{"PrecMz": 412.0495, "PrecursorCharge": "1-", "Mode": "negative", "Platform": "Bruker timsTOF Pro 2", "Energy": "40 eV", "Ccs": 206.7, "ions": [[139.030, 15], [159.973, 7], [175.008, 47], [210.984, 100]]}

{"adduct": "[M-H]-", "formula": "C18H13Cl2N7O", "fragments": "210.984 C9H5Cl2N2-, 175.008 C9H4ClN2-, 139.030 C9H3N2-", "smiles": "c1cc(C(=O)NC(c2ccccc2)c2nn[nH]n2)nn1-c1ccc(Cl)cc1Cl"}
